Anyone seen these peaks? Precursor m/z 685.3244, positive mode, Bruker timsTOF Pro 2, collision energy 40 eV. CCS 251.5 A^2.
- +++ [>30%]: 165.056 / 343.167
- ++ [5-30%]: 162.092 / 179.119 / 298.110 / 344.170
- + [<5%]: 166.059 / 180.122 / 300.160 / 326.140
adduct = [2M+H]+
neutral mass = 342.1580
formula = C19H22N2O4
smiles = COc1cc(C)cc(C(=O)NCc2ccc(C(=O)N(C)C)cc2)c1O
